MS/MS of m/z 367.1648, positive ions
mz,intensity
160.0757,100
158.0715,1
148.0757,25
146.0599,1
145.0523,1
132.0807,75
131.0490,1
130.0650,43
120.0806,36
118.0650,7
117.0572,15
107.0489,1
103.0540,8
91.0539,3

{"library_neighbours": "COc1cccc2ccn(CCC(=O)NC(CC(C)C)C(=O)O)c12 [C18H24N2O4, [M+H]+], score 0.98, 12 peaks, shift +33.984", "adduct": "[M+H]+", "neutral_mass": "366.1580", "formula": "C21H22N2O4", "diagnostic_ions": "120.0806 = phenylalanine immonium, 91.0539 = benzyl/tropylium", "class": "Carboxylic acids and derivatives / Amino acids, peptides, and analogues", "name": "EiM08-13459", "smiles": "COc1cccc2ccn(CCC(=O)NC(Cc3ccccc3)C(=O)O)c12", "instrument": "Orbitrap ID-X", "collision_energy": "NCE 60%"}
